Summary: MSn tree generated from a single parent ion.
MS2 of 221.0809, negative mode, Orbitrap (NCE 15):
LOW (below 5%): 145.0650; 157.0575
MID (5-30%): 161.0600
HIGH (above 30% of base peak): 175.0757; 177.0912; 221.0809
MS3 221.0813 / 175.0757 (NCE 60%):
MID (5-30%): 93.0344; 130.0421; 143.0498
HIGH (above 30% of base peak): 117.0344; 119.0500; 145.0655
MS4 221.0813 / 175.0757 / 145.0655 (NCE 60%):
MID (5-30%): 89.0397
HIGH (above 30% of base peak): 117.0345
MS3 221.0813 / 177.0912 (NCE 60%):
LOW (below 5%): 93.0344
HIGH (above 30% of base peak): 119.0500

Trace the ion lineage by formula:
C12H13O4-, minus CH2O2 gives C11H11O2-, minus CH2O gives C10H9O-
C12H13O4-, minus CO2 gives C11H13O2-
Precursor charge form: [M-H]-
Formula: C12H14O4
What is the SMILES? O=C(O)C1(c2ccc(O)cc2)CCOCC1
